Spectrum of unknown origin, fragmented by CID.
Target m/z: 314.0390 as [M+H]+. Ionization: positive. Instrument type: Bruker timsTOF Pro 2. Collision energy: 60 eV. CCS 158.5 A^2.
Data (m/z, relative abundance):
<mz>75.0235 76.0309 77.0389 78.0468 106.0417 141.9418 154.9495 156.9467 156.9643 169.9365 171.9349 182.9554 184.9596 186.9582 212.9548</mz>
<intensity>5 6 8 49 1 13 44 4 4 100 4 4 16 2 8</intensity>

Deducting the [M+H]+ adduct from the precursor gives 314.0390 - 1.0073 = 313.0317 Da.
The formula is C13H16BrNO3 (+1.2 ppm, RDBE 6).
Can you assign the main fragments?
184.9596 C7H6BrO+, loss of C6H11NO2
169.9365 C6H3BrO+, loss of C7H14NO2
154.9495 C6H4Br+, loss of C7H13NO3
141.9418 C5H3Br+, loss of C8H14NO3
78.0468 C6H6+, loss of C7H11BrNO3
For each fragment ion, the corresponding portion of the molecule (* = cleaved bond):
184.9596 *c1cc(OC)ccc1Br
169.9365 *Oc1ccc(Br)c(*)c1
154.9495 *c1ccc(Br)c(*)c1
Everything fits COc1ccc(Br)c(C(=O)N2CCOC(C)C2)c1, a C13H16BrNO3 molecule.
